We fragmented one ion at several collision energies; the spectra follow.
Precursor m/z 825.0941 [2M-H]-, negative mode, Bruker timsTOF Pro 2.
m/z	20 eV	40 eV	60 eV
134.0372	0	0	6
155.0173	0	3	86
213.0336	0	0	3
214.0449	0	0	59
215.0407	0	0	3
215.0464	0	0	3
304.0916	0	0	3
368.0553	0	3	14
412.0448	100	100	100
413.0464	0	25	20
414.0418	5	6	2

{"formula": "C19H15N3O4S2", "smiles": "Cc1ccc(C(=O)O)cc1S(=O)(=O)Nc1ccc(-c2cn3ccsc3n2)cc1"}
